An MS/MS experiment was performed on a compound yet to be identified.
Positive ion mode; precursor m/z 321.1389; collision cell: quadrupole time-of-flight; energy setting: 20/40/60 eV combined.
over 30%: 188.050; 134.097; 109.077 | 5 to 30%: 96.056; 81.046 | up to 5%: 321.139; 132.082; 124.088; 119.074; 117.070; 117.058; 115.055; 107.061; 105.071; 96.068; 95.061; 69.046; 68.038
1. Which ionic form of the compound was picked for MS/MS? [M+H]+
2. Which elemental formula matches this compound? C15H20N4O2S
3. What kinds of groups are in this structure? sulfonamide; benzene ring; pyrazole
4. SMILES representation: O=S(=O)(NCCCn1cccn1)N1CCc2ccccc2C1
